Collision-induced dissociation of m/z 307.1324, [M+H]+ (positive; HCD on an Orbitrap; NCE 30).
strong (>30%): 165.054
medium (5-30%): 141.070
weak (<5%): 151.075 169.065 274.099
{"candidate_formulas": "C20H18O3 (-1.5 ppm), C13H15FN6O2 (+3.5 ppm), C7H17F3N6O4 (-4.0 ppm); 20 CHNOPSFCl formulas within 5 ppm", "formula": "C20H18O3", "fragments": "274.099 C19H14O2+, 169.065 C12H9O+, 165.054 C9H9O3+, 151.075 C9H11O2+, 141.070 C11H9+", "groups": "ketone; methoxy; benzene ring", "name": "1-(2,4-dimethoxyphenyl)-2-(2-naphthyl)ethanone", "smiles": "COc1ccc(C(=O)Cc2ccc3ccccc3c2)c(OC)c1"}
